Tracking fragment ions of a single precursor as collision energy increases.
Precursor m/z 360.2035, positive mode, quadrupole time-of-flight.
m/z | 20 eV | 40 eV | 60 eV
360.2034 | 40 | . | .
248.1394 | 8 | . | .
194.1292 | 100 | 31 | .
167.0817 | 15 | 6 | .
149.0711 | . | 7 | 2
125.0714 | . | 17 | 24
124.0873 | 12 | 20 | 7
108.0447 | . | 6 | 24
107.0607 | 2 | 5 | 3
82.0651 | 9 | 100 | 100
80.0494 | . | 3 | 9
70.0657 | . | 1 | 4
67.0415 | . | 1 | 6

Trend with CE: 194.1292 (C10H16N3O+) dominant early, 82.0651 (C5H8N+) dominant late.
1. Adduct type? [M+H]+
2. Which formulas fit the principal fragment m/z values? 194.1292 C10H16N3O+, 167.0817 C8H11N2O2+, 125.0714 C6H9N2O+, 124.0873 C6H10N3+, 108.0447 C6H6NO+, 82.0651 C5H8N+
3. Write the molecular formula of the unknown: C18H25N5O3
4. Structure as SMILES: CCCc1nc(CN2CCC(Oc3ccnc(CNC(C)=O)c3)C2)no1
